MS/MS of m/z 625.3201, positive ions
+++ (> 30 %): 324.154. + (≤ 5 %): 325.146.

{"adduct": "[2M+Na]+", "formula": "C14H19N7O", "fragments": "324.154 C14H19N7NaO+", "instrument": "Bruker timsTOF Pro 2", "collision_energy": "20 eV", "ccs": "250.5"}
